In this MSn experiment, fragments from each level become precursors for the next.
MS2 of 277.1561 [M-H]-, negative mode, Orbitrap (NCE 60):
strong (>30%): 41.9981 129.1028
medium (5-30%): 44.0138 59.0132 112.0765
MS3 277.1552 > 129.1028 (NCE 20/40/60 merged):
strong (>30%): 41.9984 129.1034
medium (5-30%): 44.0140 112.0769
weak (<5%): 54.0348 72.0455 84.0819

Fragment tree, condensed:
C15H21N2O3- -(C9H8O2)-> C6H13N2O-
Which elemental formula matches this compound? C15H22N2O3
Please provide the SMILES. CCC(N)(CC)C(=O)NC(CC(=O)O)c1ccccc1
